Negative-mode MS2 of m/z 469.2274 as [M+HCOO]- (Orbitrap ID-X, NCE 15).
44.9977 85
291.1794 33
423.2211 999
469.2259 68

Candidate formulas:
C16H28N10O4 (-0.7 ppm), C21H38F2O2S2 (+2.5 ppm), C19H36O10 (-3.9 ppm), C21H39ClFO3P (-4.1 ppm), C22H39Cl2FO2 (-4.5 ppm); 45 CHNOPSFCl formulas within 5 ppm
Suggest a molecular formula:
C19H36O10
Class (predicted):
Lipids and lipid-like molecules > Fatty Acyls > Fatty acyl glycosides
State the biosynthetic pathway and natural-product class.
Fatty acids > Fatty acyl glycosides > Fatty acyl glycosides of mono- and disaccharides
Resolved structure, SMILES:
CCCCCCCCOC1OC(COC2OCC(O)C(O)C2O)C(O)C(O)C1O
Compound:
(2R,3R,4S,5S,6R)-2-octoxy-6-[[(2S,3R,4S,5R)-3,4,5-trihydroxyoxan-2-yl]oxymethyl]oxane-3,4,5-triol
